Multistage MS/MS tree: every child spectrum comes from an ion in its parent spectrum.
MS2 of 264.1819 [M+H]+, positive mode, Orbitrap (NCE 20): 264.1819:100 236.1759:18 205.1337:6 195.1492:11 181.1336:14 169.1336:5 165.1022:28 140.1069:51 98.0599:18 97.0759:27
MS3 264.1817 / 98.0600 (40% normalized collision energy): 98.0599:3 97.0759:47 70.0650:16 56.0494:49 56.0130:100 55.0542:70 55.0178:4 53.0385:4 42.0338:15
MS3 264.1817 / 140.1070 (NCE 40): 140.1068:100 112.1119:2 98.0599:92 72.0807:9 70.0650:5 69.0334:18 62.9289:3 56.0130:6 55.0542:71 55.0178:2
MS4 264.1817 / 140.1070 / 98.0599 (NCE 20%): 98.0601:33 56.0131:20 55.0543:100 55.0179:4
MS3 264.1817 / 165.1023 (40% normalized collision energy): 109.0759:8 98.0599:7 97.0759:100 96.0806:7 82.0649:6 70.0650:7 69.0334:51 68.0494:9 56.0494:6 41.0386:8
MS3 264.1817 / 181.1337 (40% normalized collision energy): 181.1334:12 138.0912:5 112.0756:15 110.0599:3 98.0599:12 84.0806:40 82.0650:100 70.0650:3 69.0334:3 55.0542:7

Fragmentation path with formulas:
C13H22N5O+, minus C8H14N4 gives C5H8NO+
C13H22N5O+, minus C5H8N4 gives C8H14NO+, minus C3H6 gives C5H8NO+
C13H22N5O+, minus C4H9N3 gives C9H13N2O+
C13H22N5O+, minus C3H5N3 gives C10H17N2O+
formula	C13H21N5O
smiles	Cn1cc(CN2CCC(C(=O)N3CCCC3)C2)nn1
